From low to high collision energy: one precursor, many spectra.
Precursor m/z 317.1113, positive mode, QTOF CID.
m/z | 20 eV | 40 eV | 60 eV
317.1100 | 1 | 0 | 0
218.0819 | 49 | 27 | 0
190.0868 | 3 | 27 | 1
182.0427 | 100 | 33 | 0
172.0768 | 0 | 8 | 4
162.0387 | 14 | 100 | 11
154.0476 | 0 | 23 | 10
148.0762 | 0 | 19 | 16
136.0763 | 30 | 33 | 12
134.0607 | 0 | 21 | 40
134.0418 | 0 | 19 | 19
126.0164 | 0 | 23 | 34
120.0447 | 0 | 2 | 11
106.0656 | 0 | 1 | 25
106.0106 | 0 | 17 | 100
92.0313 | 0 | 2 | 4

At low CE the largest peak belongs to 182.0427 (C6H7F3NO2+); by high CE, 106.0106 (C3H2F2NO+) is largest.
1. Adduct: [M+H]+
2. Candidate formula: C14H15F3N2O3
3. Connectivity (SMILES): c1cccc2c1OCCN2C(=O)CCC(=O)NCC(F)(F)F
